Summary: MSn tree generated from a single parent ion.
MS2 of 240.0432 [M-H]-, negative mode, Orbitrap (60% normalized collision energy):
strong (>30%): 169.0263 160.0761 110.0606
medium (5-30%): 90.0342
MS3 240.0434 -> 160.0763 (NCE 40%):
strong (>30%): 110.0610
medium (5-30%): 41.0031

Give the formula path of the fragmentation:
C11H11ClNO3- -(CHClO2)-> C10H10NO-
Which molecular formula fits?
C11H12ClNO3
Compound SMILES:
OC(=O)c1cc(NC(=O)C(C)C)ccc1Cl
Record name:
2-chloro-5-(2-methylpropanamido)benzoic acid
